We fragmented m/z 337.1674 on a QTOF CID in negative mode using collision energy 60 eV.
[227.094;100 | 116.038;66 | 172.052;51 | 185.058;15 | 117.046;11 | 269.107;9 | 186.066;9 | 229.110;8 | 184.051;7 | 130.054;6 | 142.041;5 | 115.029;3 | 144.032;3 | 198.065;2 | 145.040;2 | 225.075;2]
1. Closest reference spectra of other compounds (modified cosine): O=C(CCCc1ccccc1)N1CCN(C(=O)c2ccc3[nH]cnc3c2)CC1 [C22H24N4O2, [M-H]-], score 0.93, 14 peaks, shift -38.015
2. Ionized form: [M-H]-
3. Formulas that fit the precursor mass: C19H22N4O2 (+1.2 ppm), C14H25F3N4S (-1.6 ppm), C15H30O6S (-4.8 ppm), C18H26O6 (+5.1 ppm); 39 CHNOPSFCl formulas within 10 ppm
4. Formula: C19H22N4O2
5. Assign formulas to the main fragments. 227.094 C12H11N4O-, 172.052 C9H6N3O-, 116.038 C7H4N2-
6. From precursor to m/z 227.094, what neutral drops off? C7H10O
7. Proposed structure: O=C(c1ccc2[nH]cnc2c1)N1CCN(C(=O)CC2C=CCC2)CC1
